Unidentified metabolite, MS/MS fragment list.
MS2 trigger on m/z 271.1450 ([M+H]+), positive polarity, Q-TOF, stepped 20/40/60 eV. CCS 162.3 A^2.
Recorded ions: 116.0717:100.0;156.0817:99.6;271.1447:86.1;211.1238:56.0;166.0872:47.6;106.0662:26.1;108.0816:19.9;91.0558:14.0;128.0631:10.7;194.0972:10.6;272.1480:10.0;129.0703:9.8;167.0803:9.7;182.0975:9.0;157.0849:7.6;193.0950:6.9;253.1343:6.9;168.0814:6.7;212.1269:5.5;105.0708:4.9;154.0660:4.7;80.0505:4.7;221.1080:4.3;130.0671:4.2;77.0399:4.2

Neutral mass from [M+H]+: 271.1450 - 1.0073 = 270.1377 Da.
10 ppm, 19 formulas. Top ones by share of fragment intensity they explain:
C13H19FN2O3 -0.9 ppm, 62%
C7H20FN6O2P +2.9 ppm, 87%
C16H18N2O2 +3.3 ppm, 91%
C8H22N4O4S +5.7 ppm, 63%
C9H15FN8O +9.0 ppm, 76%
Selected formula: C16H18N2O2 (error +3.3 ppm, RDBE 9).
Explained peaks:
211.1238 C14H15N2+, loss of C2H4O2
166.0872 C9H12NO2+, loss of C7H7N
156.0817 C11H10N+, loss of C5H9NO2
116.0717 C5H10NO2+, loss of C11H9N
106.0662 C7H8N+, loss of C9H11NO2
With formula C16H18N2O2, the structure that explains the spectrum is COCC(=O)N1CCn2cccc2C1c1ccccc1.
